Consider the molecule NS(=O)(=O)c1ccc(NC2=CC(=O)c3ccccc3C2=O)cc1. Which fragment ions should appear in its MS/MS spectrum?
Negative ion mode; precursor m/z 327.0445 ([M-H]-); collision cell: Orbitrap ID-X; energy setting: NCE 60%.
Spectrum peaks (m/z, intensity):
77.9651 3 NO2S-
145.0291 100
218.0606 4 C15H8NO-
219.0687 3 C15H9NO-
220.0763 3 C15H10NO-
246.0554 21 C16H8NO2-
247.0633 21 C16H9NO2-
248.0711 6 C16H10NO2-
251.0583 2
262.0501 3
